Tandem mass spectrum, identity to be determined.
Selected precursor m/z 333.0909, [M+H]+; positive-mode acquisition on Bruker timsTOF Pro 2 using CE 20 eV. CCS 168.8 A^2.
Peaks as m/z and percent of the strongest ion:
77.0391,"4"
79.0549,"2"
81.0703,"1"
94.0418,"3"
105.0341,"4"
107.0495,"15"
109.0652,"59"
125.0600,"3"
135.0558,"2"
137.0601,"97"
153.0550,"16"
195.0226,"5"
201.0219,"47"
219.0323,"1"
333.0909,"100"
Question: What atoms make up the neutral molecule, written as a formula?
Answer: C16H16N2O4S
Question: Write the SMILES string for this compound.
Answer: COc1ccc(OC)c(S(=O)(=O)n2c(C)nc3ccccc32)c1
